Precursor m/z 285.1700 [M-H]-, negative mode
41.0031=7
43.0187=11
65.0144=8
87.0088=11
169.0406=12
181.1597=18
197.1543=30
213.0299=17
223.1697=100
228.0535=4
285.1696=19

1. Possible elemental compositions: C9H19FN10 (-1.9 ppm), C16H27FOS (+2.1 ppm), C15H26O5 (-2.6 ppm), C11H22F4N4 (-2.7 ppm), C8H23FN6O4 (+2.8 ppm)
2. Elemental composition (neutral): C15H26O5
3. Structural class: Fatty Acyls / Fatty acids and conjugates
4. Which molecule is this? 2-Dec-9-enyl-3-hydroxypentanedioic acid
5. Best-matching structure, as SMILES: OC(CC(=O)O)C(CCCCCCCCC=C)C(=O)O
6. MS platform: Orbitrap ID-X, MSn scans merged into one pseudo-MS2
7. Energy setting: stepped or merged NCE 20/30/40/60
